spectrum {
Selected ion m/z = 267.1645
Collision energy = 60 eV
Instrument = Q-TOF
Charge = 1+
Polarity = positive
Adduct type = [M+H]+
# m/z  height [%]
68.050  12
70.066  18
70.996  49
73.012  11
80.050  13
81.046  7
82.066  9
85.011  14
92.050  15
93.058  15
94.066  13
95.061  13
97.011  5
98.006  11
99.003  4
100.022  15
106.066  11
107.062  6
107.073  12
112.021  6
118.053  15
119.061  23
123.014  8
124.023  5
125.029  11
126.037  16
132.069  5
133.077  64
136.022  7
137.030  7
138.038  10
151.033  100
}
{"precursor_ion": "C13H23N4S+", "fragments": "151.033 C7H7N2S+, 100.022 C4H6NS+, 94.066 C6H8N+, 80.050 C5H6N+, 70.066 C4H8N+", "formula": "C13H22N4S", "groups": "primary amine; tertiary amine; piperidine; thiazole", "smiles": "CN(c1nc(CN2CCC(N)CC2)cs1)C1CC1"}
